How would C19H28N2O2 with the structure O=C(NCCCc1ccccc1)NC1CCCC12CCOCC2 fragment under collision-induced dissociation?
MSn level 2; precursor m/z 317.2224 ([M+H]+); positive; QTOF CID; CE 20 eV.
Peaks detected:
TALL (> 30 %): [136.113, 156.139]
MEDIUM (5–30 %): [95.086, 139.112, 179.118, 182.118, 317.223]
SHORT (≤ 5 %): [91.055, 119.086, 121.102]
